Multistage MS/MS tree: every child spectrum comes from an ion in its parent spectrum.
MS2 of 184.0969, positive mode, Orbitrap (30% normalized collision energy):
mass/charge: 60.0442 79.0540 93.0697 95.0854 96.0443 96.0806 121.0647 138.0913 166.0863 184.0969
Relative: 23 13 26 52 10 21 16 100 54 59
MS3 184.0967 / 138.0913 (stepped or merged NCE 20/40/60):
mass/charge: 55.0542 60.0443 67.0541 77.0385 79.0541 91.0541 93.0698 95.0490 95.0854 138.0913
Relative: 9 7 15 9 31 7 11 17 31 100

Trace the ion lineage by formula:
C9H14NO3+, minus CH2O2 gives C8H12NO+
Adduct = [M+H]+
Formula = C9H13NO3
Smiles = O=C1CC2CCC(C(=O)O)CC2N1
